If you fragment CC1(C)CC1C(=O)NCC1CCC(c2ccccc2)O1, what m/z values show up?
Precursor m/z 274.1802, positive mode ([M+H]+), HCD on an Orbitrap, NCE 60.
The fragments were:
intense | 69.0696 [C5H9+] / 97.0645 [C6H9O+] / 117.0696 [C9H9+] / 128.0618 [C10H8+]
moderate | 41.0385 [C3H5+] / 43.0177 [C2H3O+] / 55.0177 [C3H3O+] / 67.0540 [C5H7+] / 79.0539 [C6H7+] / 91.0539 [C7H7+] / 115.0540 [C9H7+] / 143.0853 [C11H11+]
